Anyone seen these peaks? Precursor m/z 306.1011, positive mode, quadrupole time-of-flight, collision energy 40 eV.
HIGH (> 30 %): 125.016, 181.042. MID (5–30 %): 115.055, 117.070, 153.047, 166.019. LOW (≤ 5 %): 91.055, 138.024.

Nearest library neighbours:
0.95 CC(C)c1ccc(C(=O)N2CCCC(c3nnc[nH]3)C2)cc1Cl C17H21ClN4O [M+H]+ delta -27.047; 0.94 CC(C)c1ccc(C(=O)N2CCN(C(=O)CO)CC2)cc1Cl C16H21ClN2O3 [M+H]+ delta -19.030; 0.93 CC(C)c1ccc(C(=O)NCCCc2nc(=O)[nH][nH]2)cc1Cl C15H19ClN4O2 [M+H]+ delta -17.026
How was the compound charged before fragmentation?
[M+H]+
Mass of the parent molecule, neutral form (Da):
305.0931
Which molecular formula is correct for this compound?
C15H16ClN3O2
Major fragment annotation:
181.042 C10H10ClO+; 153.047 C9H10Cl+; 125.016 C7H6Cl+; 117.070 C9H9+; 115.055 C9H7+
Any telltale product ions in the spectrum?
125.016 = chlorobenzyl; 91.055 = benzyl/tropylium
Assigned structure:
Cc1cc(NC(=O)c2ccc(C(C)C)c(Cl)c2)nc(=O)[nH]1
